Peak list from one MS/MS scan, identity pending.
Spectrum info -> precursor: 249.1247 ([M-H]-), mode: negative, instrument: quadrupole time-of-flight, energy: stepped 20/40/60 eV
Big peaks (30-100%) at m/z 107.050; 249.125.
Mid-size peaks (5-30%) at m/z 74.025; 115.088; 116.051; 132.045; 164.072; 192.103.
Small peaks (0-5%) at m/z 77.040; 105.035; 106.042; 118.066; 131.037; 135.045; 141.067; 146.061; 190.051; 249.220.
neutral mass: 250.1317
precursor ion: C13H17N2O3-
formula: C13H18N2O3
rdbe: 6
smiles: CCCNC(=O)CNC(=O)c1cc(C)ccc1O
